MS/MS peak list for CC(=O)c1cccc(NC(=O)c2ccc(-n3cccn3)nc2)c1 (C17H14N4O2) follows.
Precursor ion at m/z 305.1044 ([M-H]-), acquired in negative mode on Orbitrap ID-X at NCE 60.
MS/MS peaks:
**FAINT** 92.0499	41.0027
**MODERATE** 144.0559	117.0452	160.0396	41.9980
**INTENSE** 67.0295
